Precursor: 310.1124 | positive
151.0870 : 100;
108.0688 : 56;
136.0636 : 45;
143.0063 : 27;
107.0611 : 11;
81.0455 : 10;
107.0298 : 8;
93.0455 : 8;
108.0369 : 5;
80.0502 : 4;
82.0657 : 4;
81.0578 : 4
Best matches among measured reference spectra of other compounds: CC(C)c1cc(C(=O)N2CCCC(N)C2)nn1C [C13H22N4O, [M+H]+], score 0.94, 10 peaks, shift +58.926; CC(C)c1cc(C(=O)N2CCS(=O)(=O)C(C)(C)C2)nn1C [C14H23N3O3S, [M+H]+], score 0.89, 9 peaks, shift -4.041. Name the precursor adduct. [M+H]+. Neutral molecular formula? C15H17ClFN3O. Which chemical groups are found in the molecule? amide, benzene ring, pyrazole, aryl fluoride, aryl chloride. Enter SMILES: CC(C)c1cc(C(=O)NCc2c(F)cccc2Cl)nn1C. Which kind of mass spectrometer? Bruker timsTOF Pro 2. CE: 60 eV. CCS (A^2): 172.5.
